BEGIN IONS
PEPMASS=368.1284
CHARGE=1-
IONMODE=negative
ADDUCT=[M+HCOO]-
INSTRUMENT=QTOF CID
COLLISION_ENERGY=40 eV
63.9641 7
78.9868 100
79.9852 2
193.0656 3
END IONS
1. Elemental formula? C15H21N3O3S
2. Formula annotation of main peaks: 78.9868 CH3O2S-, 63.9641 O2S-
3. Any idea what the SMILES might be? C(#N)c1cccc(CCNC(=O)NC(C)CCS(C)(=O)=O)c1
